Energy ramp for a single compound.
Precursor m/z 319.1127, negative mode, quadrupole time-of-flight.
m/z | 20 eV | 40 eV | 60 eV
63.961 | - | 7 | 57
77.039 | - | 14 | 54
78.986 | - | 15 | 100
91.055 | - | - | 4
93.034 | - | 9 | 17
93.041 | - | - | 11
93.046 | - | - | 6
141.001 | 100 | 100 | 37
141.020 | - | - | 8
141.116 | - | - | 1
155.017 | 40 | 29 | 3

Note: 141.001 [C6H5O2S-] is the top peak at low CE, replaced by 78.986 [CH3O2S-] once the energy is high.
adduct: [M-H]-
formula: C16H20N2O3S
smiles: CCC(CS(=O)(=O)c1ccccc1)NC(=O)c1cccn1C
